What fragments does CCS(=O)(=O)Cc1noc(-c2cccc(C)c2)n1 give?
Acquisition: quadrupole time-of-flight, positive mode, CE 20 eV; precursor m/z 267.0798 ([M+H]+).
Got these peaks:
{267.081, 100} C12H15N2O3S+
{174.080, 96} C10H10N2O+
{119.050, 51}
{191.082, 7}
{173.072, 3} C10H9N2O+
